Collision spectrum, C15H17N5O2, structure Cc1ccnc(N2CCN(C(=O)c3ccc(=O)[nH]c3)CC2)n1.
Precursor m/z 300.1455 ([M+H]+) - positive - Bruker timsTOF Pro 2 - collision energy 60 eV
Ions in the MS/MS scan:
66.034 | 15; 78.034 | 4; 79.018 | 5; 93.045 | 15; 94.029 | 100; 94.066 | 9; 95.013 | 4; 95.061 | 3; 109.077 | 9; 110.071 | 7; 119.061 | 4; 122.024 | 93; 134.071 | 3; 136.087 | 77; 162.104 | 4
